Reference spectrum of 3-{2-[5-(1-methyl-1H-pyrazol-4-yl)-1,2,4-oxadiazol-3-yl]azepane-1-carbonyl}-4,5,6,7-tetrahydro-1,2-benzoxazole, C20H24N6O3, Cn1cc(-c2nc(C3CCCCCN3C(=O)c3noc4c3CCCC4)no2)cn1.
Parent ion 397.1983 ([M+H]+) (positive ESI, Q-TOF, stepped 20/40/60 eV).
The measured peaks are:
69.070:5[C5H9+] 79.054:6[C6H7+] 94.066:3[C6H8N+] 96.081:50[C6H10N+] 98.097:8[C6H12N+] 109.040:39[C5H5N2O+] 122.060:5[C7H8NO+] 124.076:5[C7H10NO+] 150.055:5[C8H8NO2+] 205.134:6[C12H17N2O+] 219.150:26[C13H19N2O+] 230.118:4[C14H16NO2+] 247.145:100[C14H19N2O2+] 271.156:7[C15H19N4O+] 272.148:3 397.199:21[C20H25N6O3+]
Ion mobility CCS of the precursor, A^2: 197.4
